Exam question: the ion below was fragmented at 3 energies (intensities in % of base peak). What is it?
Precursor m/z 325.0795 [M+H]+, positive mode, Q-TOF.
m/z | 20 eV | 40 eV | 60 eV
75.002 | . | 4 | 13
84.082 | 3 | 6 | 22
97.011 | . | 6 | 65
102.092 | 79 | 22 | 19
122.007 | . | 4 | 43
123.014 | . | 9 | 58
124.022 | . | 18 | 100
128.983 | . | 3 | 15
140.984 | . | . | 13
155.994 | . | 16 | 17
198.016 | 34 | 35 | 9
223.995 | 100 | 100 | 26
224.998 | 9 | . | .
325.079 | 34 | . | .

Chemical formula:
C13H16N4O2S2
2D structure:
Cc1ccsc1-c1nsc(NC(=O)N2CCCC2CO)n1
